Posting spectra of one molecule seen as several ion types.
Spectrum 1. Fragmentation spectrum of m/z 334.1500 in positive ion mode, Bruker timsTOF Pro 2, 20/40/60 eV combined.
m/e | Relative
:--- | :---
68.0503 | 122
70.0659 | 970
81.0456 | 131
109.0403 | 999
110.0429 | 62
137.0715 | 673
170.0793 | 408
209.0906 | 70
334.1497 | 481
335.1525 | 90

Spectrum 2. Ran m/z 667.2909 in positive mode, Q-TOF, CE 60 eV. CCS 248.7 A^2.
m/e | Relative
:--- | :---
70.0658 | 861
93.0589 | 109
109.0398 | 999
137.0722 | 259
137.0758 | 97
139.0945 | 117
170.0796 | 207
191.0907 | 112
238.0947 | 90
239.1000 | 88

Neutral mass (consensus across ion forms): 333.1427 from 334.1500 as [M+H]+, 333.1418 from 667.2909 as [2M+H]+
Question: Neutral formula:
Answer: C13H18F3N5O2
Question: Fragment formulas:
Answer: from the [2M+H]+ precursor, 70.0658 C4H8N+
Question: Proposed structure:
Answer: CC1C(C(F)(F)F)OCCN1C(=O)c1cn(C2CCNC2)nn1
